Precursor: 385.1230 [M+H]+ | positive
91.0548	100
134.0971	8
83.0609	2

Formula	C20H20N2O4S
Precursor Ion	C20H21N2O4S+
Fragments	134.0971 C9H12N+; 91.0548 C7H7+
Diagnostic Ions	91.0548 = benzyl/tropylium
Rdbe	12
Smiles	O=c1ccc2cc(S(=O)(=O)N3CCN(Cc4ccccc4)CC3)ccc2o1
Name	6-[(4-benzylpiperazin-1-yl)sulfonyl]-2H-chromen-2-one
Instrument	Bruker timsTOF Pro 2
Collision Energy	40 eV
Ccs	193.1
